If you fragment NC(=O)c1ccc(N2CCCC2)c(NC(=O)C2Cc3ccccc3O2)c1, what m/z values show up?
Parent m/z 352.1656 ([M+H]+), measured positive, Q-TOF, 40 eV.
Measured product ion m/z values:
strong (>30%): 163.1232 119.0493 91.0543
medium (5-30%): 335.1393 334.1544 216.1136 213.0899 206.1289 204.1127 202.0980 199.0866 189.1027 173.1072 162.1155 161.1073 131.0501
Collision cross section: 186.9
